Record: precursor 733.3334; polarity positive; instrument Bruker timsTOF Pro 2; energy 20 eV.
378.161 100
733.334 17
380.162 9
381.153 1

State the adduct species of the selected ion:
[2M+Na]+
Monoisotopic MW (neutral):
355.1718
Suggest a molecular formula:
C20H25N3OS
Label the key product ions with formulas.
378.161 C20H25N3NaOS+
